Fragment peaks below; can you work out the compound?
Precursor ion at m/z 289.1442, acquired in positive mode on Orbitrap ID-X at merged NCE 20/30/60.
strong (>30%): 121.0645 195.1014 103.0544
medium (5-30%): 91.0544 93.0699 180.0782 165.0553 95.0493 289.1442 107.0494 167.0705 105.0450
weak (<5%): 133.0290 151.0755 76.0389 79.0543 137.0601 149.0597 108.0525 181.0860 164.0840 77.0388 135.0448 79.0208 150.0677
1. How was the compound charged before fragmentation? [M+H]+
2. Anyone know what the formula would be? C17H20O4
3. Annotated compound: Batatasin V
4. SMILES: COc1cc(CCc2ccccc2O)cc(OC)c1OC
